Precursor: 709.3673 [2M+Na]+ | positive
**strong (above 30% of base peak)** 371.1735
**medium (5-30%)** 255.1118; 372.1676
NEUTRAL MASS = 343.1896
FORMULA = C19H25N3O3
FRAGMENTS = 255.1118 C15H15N2O2+
SMILES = COc1ccc(C2CCN(C(=O)Nc3c(C)noc3C(C)C)C2)cc1
INSTRUMENT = Bruker timsTOF Pro 2
COLLISION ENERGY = 60 eV
CCS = 281.9
